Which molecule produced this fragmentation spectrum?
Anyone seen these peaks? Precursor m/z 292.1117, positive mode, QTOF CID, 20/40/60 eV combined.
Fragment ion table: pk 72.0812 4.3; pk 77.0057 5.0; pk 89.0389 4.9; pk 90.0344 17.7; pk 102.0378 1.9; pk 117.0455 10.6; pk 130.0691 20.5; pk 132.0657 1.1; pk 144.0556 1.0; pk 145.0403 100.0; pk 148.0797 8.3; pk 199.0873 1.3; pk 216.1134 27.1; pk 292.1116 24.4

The [M+H]+ assignment implies a neutral mass of 292.1117 - 1.0073 = 291.1044 Da.
Formula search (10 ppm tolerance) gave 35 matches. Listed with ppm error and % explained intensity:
C12H11F2N7 +0.1 ppm, 88%
C14H17N3O2S +0.9 ppm, 99%
C9H18ClN7S +3.9 ppm, 94%
C12H22NO3PS -4.7 ppm, 100%
C13H22ClNO2S -5.3 ppm, 88%
Coverage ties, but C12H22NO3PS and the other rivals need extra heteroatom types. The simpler C14H17N3O2S is right (+0.9 ppm; RDBE 8).
Proposed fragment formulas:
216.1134 C12H14N3O+, loss of C2H4OS
148.0797 C6H14NOS+, loss of C8H4N2O
145.0403 C8H5N2O+, loss of C6H13NOS
130.0691 C6H12NS+, loss of C8H6N2O2
117.0455 C7H5N2+, loss of C7H13NO2S
77.0057 C2H5OS+, loss of C12H13N3O
72.0812 C4H10N+, loss of C10H8N2O2S
The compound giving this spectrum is 4-(1H-indazole-3-carbonyl)-2,2-dimethyl-1lambda4-thiomorpholin-1-one, C14H17N3O2S, SMILES [nH]1nc(C(=O)N2CCS(=O)C(C)(C)C2)c2ccccc12.
Any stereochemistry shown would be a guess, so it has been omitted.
